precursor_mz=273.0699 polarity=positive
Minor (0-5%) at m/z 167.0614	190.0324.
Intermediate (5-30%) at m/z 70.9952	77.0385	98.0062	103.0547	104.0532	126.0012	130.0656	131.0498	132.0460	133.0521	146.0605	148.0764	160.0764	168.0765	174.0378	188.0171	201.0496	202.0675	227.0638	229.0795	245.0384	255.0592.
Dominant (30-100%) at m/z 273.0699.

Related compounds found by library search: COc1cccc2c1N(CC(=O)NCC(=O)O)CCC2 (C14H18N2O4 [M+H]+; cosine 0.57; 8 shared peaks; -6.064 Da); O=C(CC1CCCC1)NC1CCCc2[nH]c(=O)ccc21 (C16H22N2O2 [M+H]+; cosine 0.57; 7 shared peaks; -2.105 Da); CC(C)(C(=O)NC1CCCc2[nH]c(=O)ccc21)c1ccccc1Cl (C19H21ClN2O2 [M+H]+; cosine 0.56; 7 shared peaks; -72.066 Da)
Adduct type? [M+H-CH3OH]+
Formula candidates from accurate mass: C15H16N2O3S (+2.2 ppm), C10H11F3N6O2 (-2.4 ppm), C12H20ClF3OS (+4.2 ppm), C17H14F2O3 (-7.4 ppm); 58 CHNOPSFCl formulas within 10 ppm
Provide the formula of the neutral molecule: C15H16N2O3S
Structure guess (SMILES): COCc1ncsc1C(=O)N1CCCc2cccc(O)c21
Instrument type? Bruker timsTOF Pro 2
Which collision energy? stepped 20/40/60 eV
CCS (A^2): 153.1
